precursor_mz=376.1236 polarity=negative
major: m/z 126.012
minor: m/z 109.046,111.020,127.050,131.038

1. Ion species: [M-H]-
2. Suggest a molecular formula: C19H21ClFN3O2
3. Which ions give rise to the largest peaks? 126.012 C6H5ClN-
4. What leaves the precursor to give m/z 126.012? C13H15FN2O2
5. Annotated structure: CN(CC(=O)NCCc1ccc(F)cc1)CC(=O)Nc1ccc(Cl)cc1
6. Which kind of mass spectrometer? Bruker timsTOF Pro 2
7. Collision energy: 60 eV
8. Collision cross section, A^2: 188.8
